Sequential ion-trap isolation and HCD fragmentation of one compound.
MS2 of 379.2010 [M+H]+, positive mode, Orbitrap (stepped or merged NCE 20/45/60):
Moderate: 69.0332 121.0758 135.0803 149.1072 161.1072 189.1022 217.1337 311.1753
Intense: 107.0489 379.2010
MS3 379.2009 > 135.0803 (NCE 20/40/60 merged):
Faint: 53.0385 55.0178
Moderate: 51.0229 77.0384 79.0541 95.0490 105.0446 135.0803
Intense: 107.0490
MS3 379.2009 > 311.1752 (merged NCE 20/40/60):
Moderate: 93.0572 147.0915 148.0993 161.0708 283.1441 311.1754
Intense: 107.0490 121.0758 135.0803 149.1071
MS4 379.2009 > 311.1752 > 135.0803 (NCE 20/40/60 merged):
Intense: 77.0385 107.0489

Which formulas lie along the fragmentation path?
C23H27N2O3+ -(C14H16N2O2)-> C9H11O+
C23H27N2O3+ -(C4H4O)-> C19H23N2O2+ -(C10H12N2O)-> C9H11O+
Question: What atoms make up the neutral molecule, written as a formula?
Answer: C23H26N2O3
Question: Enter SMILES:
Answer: CCOc1ccc(CC(=O)Nc2ccc3c(c2)CCCN3C(=O)C2CC2)cc1
